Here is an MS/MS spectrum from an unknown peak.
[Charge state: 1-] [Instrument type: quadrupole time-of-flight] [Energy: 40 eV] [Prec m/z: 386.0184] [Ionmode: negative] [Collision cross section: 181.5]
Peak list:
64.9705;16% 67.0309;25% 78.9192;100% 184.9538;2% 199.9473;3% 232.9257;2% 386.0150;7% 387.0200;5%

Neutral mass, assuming [M-H]-: 386.0184 + 1.0073 = 387.0257 Da.
Allowing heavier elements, C14H18BrN3O3S fits at +1.2 ppm (RDBE 7).
The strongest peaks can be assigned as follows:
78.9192 Br-, loss of C14H17N3O3S; bromide
67.0309 C3H3N2-, loss of C11H14BrNO3S
64.9705 HO2S-, loss of C14H16BrN3O
Structure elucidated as COc1cc(C)c(Br)cc1S(=O)(=O)NCCCn1ccnc1; its formula is C14H18BrN3O3S.
